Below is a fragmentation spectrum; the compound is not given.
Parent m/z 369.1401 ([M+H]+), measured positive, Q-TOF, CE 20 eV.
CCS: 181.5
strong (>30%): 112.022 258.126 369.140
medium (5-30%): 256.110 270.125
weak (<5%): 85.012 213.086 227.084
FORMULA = C16H21FN4O3S
SMILES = COc1cc(C(=O)N(C)CC2CC(F)CN2Cc2scnc2C)on1
